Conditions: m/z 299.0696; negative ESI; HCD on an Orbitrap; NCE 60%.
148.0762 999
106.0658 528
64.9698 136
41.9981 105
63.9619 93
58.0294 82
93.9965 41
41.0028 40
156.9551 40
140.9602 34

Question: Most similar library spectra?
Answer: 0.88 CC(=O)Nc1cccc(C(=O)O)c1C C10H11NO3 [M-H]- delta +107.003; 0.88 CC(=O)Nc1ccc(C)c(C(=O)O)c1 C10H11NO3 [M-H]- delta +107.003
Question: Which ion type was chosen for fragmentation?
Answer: [M-H]-
Question: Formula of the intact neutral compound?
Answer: C12H16N2O5S
Question: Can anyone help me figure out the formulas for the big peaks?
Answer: 148.0762 C9H10NO-, 106.0658 C7H8N-, 64.9698 HO2S-, 63.9619 O2S-, 41.9981 CNO-
Question: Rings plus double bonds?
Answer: 6
Question: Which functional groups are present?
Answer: carboxylic acid, amide, sulfonamide, benzene ring
Question: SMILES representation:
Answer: CC(=O)Nc1ccc(C)c(S(=O)(=O)N(C)CC(=O)O)c1
